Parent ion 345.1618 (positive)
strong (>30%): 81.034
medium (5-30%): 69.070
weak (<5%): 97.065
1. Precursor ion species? [M+H]+
2. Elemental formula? C19H21FN2O3
3. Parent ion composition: C19H22FN2O3+
4. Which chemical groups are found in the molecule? amide; benzene ring; furan; aryl fluoride
5. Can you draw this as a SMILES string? O=C(NCC(=O)N(Cc1ccco1)c1ccc(F)cc1)C1CCCC1
6. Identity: 2-(cyclopentylformamido)-N-(4-fluorophenyl)-N-[(furan-2-yl)methyl]acetamide
7. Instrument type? Bruker timsTOF Pro 2
8. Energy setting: 60 eV
9. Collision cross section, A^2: 183.5
